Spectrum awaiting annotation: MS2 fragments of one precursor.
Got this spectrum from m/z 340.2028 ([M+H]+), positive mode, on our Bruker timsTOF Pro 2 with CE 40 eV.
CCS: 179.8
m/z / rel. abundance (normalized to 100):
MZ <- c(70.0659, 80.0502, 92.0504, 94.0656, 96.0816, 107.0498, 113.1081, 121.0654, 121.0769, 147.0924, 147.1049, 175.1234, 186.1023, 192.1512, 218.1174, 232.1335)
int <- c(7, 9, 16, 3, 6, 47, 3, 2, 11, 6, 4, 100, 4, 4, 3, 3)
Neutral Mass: 339.1947
Precursor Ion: C20H26N3O2+
Fragments: 175.1234 C11H15N2+; 147.0924 C9H11N2+; 121.0769 C7H9N2+; 107.0498 C7H7O+; 96.0816 C6H10N+; 92.0504 C6H6N+; 80.0502 C5H6N+; 70.0659 C4H8N+
Diagnostic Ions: 107.0498 = hydroxybenzyl
Formula: C20H25N3O2
Rdbe: 10
Groups: amide; phenol; tertiary amine; benzene ring; pyridine; piperidine
Smiles: O=C(CCc1ccc(O)cc1)NC1CCN(Cc2ccncc2)CC1
